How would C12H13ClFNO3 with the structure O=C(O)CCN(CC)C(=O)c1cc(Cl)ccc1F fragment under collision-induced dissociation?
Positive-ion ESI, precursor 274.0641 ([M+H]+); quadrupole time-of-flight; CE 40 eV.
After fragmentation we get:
+++, 30-100%: [156.9856 [C7H3ClFO+]]
++, 5-30%: [128.9909 [C6H3ClF+]]
+, 0-5%: [108.9843 [C6H2Cl+]]
